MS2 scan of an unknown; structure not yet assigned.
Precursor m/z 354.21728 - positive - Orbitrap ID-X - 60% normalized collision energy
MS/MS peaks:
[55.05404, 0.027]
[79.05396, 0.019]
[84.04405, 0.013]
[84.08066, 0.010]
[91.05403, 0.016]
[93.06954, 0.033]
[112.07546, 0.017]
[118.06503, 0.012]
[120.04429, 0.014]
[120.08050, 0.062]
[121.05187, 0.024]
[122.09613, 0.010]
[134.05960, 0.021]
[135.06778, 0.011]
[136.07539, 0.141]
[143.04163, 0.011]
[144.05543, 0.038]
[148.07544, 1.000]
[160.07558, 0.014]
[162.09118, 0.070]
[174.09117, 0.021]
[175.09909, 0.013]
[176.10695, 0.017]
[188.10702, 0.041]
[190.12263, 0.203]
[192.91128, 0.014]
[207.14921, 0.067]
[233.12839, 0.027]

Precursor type [M+H]+; M(neutral) = 354.21728 - 1.0073 = 353.2100 Da.
Against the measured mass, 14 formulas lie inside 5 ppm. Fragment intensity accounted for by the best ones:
C21H27N3O2 -0.9 ppm, 99%
C16H28ClN7 +1.5 ppm, 93%
C14H24FN9O +3.5 ppm, 98%
C15H33Cl2N5 -3.7 ppm, 84%
C18H28FN3O3 -4.2 ppm, 97%
Formula C21H27N3O2 matches the most product ion signal (-0.9 ppm, 10 rings plus double bonds).
Formulas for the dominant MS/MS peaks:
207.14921 C12H19N2O+, loss of C9H9NO
190.12263 C12H16NO+, loss of C9H12N2O
188.10702 C12H14NO+, loss of C9H14N2O
162.09118 C10H12NO+, loss of C11H16N2O
148.07544 C9H10NO+, loss of C12H18N2O
136.07539 C8H10NO+, loss of C13H18N2O
120.08050 C8H10N+, loss of C13H18N2O2
Fragmentation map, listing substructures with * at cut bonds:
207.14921 *NCC1CCN(c2ccccc2OC)C1
190.12263 *CC1CCN(c2ccccc2OC)C1
188.10702 *CC1CCN(c2ccccc2OC)C1
148.07544 *C(=O)c1cc2c([nH]1)CCCC2
All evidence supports C21H27N3O2 with the connectivity COc1ccccc1N1CCC(CNC(=O)c2cc3c([nH]2)CCCC3)C1.
